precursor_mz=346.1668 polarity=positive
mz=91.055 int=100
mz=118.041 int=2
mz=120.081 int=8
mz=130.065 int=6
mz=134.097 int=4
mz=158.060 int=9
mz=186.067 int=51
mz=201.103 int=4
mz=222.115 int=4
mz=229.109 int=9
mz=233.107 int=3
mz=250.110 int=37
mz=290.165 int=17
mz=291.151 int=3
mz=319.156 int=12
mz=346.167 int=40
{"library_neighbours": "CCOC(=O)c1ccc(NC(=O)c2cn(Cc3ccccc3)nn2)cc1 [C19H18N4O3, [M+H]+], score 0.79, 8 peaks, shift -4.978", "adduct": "[M+H]+", "formula": "C20H19N5O", "groups": "amide, nitrile, benzene ring", "smiles": "CC(C)(C#N)c1ccc(NC(=O)c2cn(Cc3ccccc3)nn2)cc1", "instrument": "Bruker timsTOF Pro 2", "collision_energy": "20 eV", "ccs": "180.1"}
